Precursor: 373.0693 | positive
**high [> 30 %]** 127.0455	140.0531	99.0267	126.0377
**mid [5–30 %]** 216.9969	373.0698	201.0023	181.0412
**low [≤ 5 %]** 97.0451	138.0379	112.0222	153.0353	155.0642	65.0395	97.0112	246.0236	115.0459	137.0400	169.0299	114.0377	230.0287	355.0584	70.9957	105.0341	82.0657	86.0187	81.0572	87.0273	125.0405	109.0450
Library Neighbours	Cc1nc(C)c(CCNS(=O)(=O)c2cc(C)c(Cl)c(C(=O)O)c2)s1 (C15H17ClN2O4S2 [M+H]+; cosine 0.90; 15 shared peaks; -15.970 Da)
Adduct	[M+H]+
Neutral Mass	372.0614
Candidate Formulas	C15H9FN6O5 (+0.5 ppm), C15H17FN2O4S2 (+1.7 ppm), C9H15Cl2FN8O3 (-2.1 ppm); 180 CHNOPSFCl formulas within 10 ppm
Formula	C15H17FN2O4S2
Smiles	s1c(C)nc(C)c1CCNS(=O)(=O)c1cc(C)cc(C(=O)O)c1F
Name	3-{[2-(2,4-dimethyl-1,3-thiazol-5-yl)ethyl]sulfamoyl}-2-fluoro-5-methylbenzoic acid
Instrument	Bruker timsTOF Pro 2
Collision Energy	40 eV
Ccs	177.1
